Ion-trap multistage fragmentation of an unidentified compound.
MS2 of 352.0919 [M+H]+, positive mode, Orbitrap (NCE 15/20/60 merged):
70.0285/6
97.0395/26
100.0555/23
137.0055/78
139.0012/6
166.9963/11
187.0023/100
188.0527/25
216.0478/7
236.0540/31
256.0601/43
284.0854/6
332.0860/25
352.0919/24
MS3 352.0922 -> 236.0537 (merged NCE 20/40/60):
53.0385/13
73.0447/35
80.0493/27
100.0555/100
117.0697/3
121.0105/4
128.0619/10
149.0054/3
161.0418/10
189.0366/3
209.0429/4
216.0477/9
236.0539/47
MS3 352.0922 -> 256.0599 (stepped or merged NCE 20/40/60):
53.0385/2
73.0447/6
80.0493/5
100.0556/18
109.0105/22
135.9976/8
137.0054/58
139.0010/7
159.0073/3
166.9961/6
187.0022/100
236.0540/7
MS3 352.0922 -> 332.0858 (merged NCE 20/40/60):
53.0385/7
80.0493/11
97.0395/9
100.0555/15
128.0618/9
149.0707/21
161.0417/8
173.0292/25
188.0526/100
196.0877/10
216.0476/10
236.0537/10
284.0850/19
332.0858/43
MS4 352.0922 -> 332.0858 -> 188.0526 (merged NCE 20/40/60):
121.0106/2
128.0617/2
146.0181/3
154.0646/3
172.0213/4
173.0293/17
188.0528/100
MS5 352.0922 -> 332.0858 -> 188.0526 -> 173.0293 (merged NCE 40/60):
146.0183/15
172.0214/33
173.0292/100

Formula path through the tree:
C16H16F2N3O2S+ -(C4H5FN2O)-> C12H11FNOS+
C16H16F2N3O2S+ -(C4H4N2O)-> C12H12F2NOS+
C16H16F2N3O2S+ -(FH)-> C16H15FN3O2S+ -(C5H5FN2O2)-> C11H10NS+ -(CH3)-> C10H7NS+
Q: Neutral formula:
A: C16H15F2N3O2S
Q: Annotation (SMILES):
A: C(F)(F)Sc1ccccc1C(=O)N1CCC(Oc2ccncn2)C1
